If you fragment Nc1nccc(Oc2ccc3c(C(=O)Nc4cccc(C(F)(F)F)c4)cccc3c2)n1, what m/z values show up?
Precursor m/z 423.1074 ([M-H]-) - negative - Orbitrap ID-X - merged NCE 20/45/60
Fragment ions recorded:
strong (>30%): 92.025 [C4H2N3-] 110.036 [C4H4N3O-] 330.073 423.106 [C22H14F3N4O2-]
medium (5-30%): 143.050 [C10H7O-] 186.016 236.082 [C14H10N3O-]
weak (<5%): 41.998 [CNO-] 68.014 93.009 [C4HN2O-]
